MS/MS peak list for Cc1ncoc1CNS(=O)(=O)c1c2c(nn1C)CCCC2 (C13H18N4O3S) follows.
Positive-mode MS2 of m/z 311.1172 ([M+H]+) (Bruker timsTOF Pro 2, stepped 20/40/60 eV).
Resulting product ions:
95.061:5  96.045:16  107.063:2  108.069:19  121.077:22  135.092:6  136.101:9  137.108:21  174.034:5  199.054:2  216.081:100  311.118:80
Collision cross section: 162.8
